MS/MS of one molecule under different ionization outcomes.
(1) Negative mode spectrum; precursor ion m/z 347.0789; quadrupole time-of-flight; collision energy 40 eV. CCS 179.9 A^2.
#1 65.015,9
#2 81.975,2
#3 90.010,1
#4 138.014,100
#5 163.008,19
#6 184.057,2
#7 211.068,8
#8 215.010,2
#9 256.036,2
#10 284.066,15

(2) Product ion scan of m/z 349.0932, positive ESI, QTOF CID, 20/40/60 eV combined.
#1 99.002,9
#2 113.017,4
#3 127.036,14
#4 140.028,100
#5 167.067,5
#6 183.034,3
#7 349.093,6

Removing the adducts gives 348.0862 from 347.0789 as [M-H]-; 348.0859 from 349.0932 as [M+H]+.
formula	C16H14F2N4OS
fragments	from the [M+H]+ precursor, 167.067 C10H9F2+, 127.036 C7H5F2+, 113.017 C4H5N2S+
smiles	Cc1nsc(NC(=O)NC2(c3c(F)cccc3F)CCC2)c1C#N
